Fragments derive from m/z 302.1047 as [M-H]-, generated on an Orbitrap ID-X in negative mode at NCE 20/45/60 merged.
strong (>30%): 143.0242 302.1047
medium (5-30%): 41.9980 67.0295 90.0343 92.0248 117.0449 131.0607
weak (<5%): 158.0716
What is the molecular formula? C17H13N5O. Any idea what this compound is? N-(3-CYANOPHENYL)-7-CYCLOPROPYLPYRAZOLO[1,5-A]PYRIMIDINE-5-CARBOXAMIDE. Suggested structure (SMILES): N#Cc1cccc(NC(=O)c2cc(C3CC3)n3nccc3n2)c1.
